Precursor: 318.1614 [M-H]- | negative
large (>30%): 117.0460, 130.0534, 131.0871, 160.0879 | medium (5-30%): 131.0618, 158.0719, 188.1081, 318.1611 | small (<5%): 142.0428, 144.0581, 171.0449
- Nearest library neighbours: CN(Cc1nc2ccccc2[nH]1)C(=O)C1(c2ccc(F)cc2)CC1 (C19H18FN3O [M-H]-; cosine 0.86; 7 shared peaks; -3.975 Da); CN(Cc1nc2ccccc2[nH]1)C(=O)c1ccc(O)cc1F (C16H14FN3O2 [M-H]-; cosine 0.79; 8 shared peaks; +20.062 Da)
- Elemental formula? C20H21N3O
- Peak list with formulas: 188.1081 C12H14NO-, 160.0879 C9H10N3-, 131.0871 C10H11-, 130.0534 C8H6N2-, 117.0460 C7H5N2-
- Proposed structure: Cc1cccc(C2(C(=O)N(C)Cc3nc4ccccc4[nH]3)CC2)c1
- Instrument: Bruker timsTOF Pro 2
- Which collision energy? 40 eV
- CCS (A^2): 183.5
